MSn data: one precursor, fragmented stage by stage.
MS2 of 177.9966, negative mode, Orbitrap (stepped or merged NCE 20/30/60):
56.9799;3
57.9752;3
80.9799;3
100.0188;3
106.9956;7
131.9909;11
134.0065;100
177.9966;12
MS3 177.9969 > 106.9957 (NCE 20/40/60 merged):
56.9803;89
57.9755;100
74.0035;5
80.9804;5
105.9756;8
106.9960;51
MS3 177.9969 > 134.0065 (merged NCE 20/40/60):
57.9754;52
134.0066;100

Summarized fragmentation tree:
C8H4NO2S- -(CO2)-> C7H4NS-
ADDUCT: [M-H]-
FORMULA: C8H5NO2S
SMILES: O=C(O)c1ccc2cnsc2c1
NAME: Benzo[d]isothiazole-6-carboxylic acid
